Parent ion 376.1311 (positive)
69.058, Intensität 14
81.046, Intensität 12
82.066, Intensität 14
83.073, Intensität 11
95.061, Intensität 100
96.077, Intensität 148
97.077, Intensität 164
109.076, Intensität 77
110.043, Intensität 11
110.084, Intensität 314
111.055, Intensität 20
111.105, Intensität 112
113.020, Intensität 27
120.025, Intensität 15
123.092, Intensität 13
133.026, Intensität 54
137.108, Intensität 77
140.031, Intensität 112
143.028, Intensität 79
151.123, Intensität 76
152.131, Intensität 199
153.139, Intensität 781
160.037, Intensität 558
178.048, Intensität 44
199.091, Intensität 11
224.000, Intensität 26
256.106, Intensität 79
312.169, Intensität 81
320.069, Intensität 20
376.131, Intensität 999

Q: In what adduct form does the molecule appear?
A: [M+H]+
Q: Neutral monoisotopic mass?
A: 375.1228
Q: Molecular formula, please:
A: C16H20F3N3O2S
Q: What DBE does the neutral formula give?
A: 7
Q: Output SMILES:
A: CCCCn1c(S(=O)(=O)Cc2ccc(C(F)(F)F)cn2)nc(C)c1C
Q: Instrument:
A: Bruker timsTOF Pro 2
Q: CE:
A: 20/40/60 eV combined
Q: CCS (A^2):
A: 183.3
